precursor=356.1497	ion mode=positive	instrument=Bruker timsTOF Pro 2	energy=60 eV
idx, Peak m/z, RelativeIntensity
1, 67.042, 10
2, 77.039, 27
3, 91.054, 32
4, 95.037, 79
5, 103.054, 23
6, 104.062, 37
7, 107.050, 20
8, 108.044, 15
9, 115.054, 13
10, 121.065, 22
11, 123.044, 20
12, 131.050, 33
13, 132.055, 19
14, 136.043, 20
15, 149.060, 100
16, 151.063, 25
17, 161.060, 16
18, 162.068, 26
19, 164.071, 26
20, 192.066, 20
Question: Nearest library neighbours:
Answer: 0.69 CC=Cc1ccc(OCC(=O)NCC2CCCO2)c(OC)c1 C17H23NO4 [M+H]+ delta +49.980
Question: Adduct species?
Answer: [M+H]+
Question: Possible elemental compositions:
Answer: C20H21NO5 (+1.3 ppm), C12H25N3O7S (+3.1 ppm), C15H30ClNO2S2 (+5.0 ppm); 63 CHNOPSFCl formulas within 10 ppm
Question: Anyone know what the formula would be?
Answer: C20H21NO5
Question: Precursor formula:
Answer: C20H22NO5+
Question: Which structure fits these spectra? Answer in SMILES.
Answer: c1cc(NC(=O)COc2ccc(C=CC)cc2OC)cc2c1OCCO2
Question: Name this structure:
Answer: N-(2,3-dihydro-1,4-benzodioxin-6-yl)-2-[2-methoxy-4-(prop-1-en-1-yl)phenoxy]acetamide
